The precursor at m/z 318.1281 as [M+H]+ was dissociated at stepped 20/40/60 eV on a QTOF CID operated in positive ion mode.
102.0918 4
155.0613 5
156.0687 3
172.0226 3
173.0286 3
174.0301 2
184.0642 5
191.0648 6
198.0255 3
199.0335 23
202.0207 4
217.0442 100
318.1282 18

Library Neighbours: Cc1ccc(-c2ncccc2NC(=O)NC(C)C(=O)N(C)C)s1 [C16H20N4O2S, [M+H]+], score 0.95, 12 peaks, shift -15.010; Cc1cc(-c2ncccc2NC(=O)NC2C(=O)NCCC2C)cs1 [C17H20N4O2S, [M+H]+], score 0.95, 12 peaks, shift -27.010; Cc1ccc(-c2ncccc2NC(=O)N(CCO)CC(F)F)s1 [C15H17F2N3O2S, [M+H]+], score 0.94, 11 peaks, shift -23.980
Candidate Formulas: C16H19N3O2S (+3.2 ppm), C13H18ClF2N5 (-3.3 ppm), C11H19F4N3OS (+7.3 ppm), C9H22ClFN5O2P (+7.7 ppm), C8H18ClF2N7O2 (+9.4 ppm); 49 CHNOPSFCl formulas within 10 ppm
Formula: C16H19N3O2S
Fragments: 217.0442 C11H9N2OS+; 202.0207 C10H6N2OS+; 199.0335 C11H7N2S+; 191.0648 C10H11N2S+; 184.0642 C11H8N2O+; 102.0918 C5H12NO+
Smiles: Cc1cc(-c2ncccc2NC(=O)N(CCO)C2CC2)cs1
